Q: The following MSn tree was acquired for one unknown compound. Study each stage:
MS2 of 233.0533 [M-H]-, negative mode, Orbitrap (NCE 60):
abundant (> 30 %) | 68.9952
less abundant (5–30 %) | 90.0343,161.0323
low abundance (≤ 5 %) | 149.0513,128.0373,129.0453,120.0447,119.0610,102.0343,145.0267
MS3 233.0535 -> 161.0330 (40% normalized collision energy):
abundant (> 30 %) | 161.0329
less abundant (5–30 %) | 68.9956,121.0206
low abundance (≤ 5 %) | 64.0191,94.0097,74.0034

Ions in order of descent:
C9H8F3N2O2- -(C3H4O2)-> C6H4F3N2-
Question: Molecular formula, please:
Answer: C9H9F3N2O2
Question: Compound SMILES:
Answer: O=C(O)Cn1nc(C(F)(F)F)c2c1CCC2
